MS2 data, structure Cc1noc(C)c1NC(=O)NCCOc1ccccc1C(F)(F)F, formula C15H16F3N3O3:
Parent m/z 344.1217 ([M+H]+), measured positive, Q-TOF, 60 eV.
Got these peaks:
Large: 146.0606 [C9H8NO+] 86.0603 166.0672 120.0444 113.0710 [C5H9N2O+] 96.0447 [C5H6NO+] 91.0544 [C7H7+] 70.0295 [C3H4NO+].
